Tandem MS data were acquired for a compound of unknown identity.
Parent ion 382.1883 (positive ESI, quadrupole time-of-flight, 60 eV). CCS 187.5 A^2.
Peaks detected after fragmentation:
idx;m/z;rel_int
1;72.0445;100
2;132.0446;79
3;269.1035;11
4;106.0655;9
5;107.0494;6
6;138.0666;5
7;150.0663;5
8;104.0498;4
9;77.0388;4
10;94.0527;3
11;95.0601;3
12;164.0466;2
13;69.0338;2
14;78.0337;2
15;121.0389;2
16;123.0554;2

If [M+H]+ is correct, the neutral compound is 382.1883 - 1.0073 = 381.1810 Da.
58 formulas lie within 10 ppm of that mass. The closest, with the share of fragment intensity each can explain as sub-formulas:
C18H28N3O4P -1.9 ppm, 100%
C19H28ClN3O3 -2.4 ppm, 100%
C20H23N5O3 +2.5 ppm, 100%
C15H24ClN9O +4.7 ppm, 100%
C19H27NO7 +6.0 ppm, 97%
Rather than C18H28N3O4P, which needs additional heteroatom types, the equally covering C20H23N5O3 is selected (+2.5 ppm, RDBE 12).
Candidate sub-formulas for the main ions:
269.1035 C14H13N4O2+, loss of C6H11NO
138.0666 C6H8N3O+, loss of C14H16N2O2
132.0446 C8H6NO+, loss of C12H18N4O2
106.0655 C7H8N+, loss of C13H16N4O3
72.0445 C3H6NO+, loss of C17H18N4O2
Rough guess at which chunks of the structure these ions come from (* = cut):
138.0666 *NC(=O)c1ccnc(N*)c1
72.0445 *C(=O)N(C)C
What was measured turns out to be CN(C)C(=O)Nc1ccc(CNC(=O)c2ccnc(NC(=O)C3CC3)c2)cc1, i.e. C20H23N5O3.
